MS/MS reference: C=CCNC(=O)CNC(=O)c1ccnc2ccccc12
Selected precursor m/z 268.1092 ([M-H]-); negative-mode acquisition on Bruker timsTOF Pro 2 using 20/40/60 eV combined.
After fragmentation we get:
# major (over 30%)
128.0508 / 139.0518 / 268.1100
# moderate (5 to 30%)
111.0570 / 167.0621 / 185.0705 / 211.0495
